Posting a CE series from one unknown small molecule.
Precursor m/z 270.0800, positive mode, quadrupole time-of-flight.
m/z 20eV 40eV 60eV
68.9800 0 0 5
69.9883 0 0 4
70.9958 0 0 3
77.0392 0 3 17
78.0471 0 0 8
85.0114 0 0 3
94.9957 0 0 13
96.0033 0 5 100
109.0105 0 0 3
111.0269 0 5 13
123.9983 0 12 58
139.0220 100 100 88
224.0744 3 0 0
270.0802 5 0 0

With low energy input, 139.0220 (C7H7OS+) is the prominent product ion; with high energy input, 96.0033 (C5H4S+) is.
1. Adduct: [M+H]+
2. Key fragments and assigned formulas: 139.0220 C7H7OS+, 123.9983 C6H4OS+, 111.0269 C6H7S+, 96.0033 C5H4S+, 94.9957 C5H3S+
3. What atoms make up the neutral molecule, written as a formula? C12H15NO4S
4. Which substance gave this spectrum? 4-(5-ethylthiophene-2-carbonyl)morpholine-2-carboxylic acid
5. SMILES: CCc1ccc(C(=O)N2CCOC(C(=O)O)C2)s1
